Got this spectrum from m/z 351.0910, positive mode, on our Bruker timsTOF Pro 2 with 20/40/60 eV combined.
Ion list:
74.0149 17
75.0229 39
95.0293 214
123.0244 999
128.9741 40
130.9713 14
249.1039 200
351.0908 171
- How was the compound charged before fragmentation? [M+H]+
- What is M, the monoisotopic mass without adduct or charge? 350.0833
- Ion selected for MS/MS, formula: C17H17ClFN2O3+
- Label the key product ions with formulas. 249.1039 C13H14FN2O2+, 123.0244 C7H4FO+, 95.0293 C6H4F+
- Label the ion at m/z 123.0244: C7H4FO+
- Going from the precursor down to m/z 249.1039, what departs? C4H3ClO
- Formula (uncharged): C17H16ClFN2O3
- Rings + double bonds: 10
- Groups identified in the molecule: amide, benzene ring, furan, aryl fluoride, aryl chloride
- Molecular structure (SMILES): O=C(c1ccc(Cl)o1)N1CCCN(C(=O)c2ccccc2F)CC1
